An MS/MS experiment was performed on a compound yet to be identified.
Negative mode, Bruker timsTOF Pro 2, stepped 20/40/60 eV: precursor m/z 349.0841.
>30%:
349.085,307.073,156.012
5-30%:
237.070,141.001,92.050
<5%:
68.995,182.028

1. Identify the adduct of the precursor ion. [M-H]-
2. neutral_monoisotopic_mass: 350.0912
3. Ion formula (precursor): C14H16F3N2O3S-
4. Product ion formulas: 307.073 C12H14F3N2O2S-, 237.070 C11H13N2O2S-, 156.012 C6H6NO2S-
5. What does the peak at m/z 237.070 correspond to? C11H13N2O2S-
6. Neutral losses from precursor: C2H2O (ketene) to 307.073
7. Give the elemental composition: C14H17F3N2O3S
8. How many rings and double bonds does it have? 6
9. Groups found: amide; sulfonamide; benzene ring; piperidine; trifluoromethyl
10. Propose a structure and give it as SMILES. CC(=O)N1CC(NS(=O)(=O)c2ccccc2)CCC1C(F)(F)F
